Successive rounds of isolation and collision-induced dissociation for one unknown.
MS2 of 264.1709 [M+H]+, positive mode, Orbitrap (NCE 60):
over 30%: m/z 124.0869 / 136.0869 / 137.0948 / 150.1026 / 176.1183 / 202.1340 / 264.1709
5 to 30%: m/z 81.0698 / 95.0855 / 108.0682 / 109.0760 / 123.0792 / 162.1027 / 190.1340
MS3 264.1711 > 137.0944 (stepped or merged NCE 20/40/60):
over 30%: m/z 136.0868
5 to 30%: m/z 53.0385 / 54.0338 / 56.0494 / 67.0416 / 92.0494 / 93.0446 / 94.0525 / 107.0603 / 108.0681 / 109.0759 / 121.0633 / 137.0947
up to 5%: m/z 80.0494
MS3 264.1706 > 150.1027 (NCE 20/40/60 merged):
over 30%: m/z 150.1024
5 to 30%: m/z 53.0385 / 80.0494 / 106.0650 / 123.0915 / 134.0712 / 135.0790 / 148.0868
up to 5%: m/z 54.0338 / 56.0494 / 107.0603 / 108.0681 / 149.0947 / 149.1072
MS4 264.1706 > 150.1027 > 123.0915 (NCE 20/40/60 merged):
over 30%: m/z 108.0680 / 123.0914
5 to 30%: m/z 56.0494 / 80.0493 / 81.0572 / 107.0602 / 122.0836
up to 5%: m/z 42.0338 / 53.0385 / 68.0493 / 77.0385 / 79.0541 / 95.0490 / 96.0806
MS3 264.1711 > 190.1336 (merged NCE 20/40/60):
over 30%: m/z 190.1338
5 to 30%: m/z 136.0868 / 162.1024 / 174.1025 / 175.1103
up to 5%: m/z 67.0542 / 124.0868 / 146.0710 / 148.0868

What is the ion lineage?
C14H22N3O2+ -(C7H11O2)-> C7H11N3+
C14H22N3O2+ -(C6H10O2)-> C8H12N3+ -(CHN)-> C7H11N2+
C14H22N3O2+ -(C3H6O2)-> C11H16N3+
formula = C14H21N3O2
smiles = C(=O)(O)CCC1CCCN(c2cc(CC)ncn2)C1
